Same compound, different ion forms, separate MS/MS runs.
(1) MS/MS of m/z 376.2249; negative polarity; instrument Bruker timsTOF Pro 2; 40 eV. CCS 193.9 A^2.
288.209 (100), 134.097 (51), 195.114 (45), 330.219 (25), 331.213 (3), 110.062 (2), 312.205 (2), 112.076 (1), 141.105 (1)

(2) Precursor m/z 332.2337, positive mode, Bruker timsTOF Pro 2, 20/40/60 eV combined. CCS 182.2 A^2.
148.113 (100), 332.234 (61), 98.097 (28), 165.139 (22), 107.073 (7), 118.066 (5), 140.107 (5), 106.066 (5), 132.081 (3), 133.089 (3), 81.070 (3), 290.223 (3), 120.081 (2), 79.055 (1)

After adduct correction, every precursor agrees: 331.2267 from 376.2249 as [M+HCOO]-, 331.2264 from 332.2337 as [M+H]+.
So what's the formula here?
C19H29N3O2
Q: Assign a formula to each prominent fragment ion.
from the [M+H]+ precursor, 165.139 C10H17N2+; 148.113 C10H14N+; 118.066 C8H8N+; 107.073 C7H9N+; 98.097 C6H12N+
Known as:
(2R)-3-cyclobutyl-2-acetamido-N-[2-methyl-2-(3-methylpyridin-2-yl)propyl]propanamide
Any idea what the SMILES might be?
C(C)(C)(CNC(=O)C(CC1CCC1)NC(C)=O)c1ncccc1C
